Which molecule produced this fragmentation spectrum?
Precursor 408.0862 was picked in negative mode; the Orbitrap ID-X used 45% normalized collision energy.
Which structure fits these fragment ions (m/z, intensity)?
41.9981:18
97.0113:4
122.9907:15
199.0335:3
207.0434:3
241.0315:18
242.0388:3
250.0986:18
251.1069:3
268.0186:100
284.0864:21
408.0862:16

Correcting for [M-H]-, the parent compound comes out at 408.0862 + 1.0073 = 409.0935 Da.
98 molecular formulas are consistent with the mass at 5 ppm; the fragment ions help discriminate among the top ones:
C11H20N7O6PS +0.3 ppm, 100%
C16H14F3N7OS +0.5 ppm, 100%
C18H20FN3O3S2 +1.1 ppm, 100%
C17H22ClF2NO4S +2.1 ppm, 99%
C21H19N3O2S2 +3.9 ppm, 100%
Equal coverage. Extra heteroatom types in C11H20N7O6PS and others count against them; C21H19N3O2S2 stands (+3.9 ppm, RDBE 14).
Fragment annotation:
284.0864 C15H14N3OS-, loss of C6H4OS
268.0186 C13H6N3O2S-, loss of C8H12S
250.0986 C15H12N3O-, loss of C6H6OS2
122.9907 C6H3OS-, loss of C15H15N3OS
41.9981 CNO-, loss of C20H18N2OS2; cyanate
Structural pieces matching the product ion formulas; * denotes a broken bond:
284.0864 *Nc1ccc2c(c1)Sc1ncccc1C(=O)N2C(C)C
268.0186 *C(=O)Nc1ccc2c(c1)Sc1ncccc1C(=O)N2*
122.9907 *C(=O)Cc1ccsc1
What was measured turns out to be CC(C)N1C(=O)c2cccnc2Sc2cc(NC(=O)Cc3ccsc3)ccc21, i.e. C21H19N3O2S2.
